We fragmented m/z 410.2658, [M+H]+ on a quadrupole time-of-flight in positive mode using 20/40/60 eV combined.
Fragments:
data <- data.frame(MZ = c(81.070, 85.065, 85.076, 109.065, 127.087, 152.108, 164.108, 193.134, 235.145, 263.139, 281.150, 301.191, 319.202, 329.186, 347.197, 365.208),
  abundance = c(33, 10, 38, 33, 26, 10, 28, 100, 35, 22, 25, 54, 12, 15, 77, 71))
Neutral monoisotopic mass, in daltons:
409.2577
Top-ranked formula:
C21H35N3O5
Which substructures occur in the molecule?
amide; alcohol; piperazine
Can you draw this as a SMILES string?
CN(C)C(=O)C1CN(C(=O)CC2(O)CCCC2)CCN1C(=O)CC1(O)CCCC1
